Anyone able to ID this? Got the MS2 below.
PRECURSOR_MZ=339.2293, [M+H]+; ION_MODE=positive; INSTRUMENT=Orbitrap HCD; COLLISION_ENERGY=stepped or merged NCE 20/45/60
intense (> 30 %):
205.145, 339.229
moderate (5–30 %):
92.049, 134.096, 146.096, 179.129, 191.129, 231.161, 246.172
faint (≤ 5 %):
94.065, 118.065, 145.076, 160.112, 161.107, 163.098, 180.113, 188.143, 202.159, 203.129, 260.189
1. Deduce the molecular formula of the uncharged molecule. C19H26N6
2. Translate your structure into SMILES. Cc1cc(N2CCCC2)nc(N2CCN(Cc3cccnc3)CC2)n1
3. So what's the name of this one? 4-methyl-2-{4-[(pyridin-3-yl)methyl]piperazin-1-yl}-6-(pyrrolidin-1-yl)pyrimidine
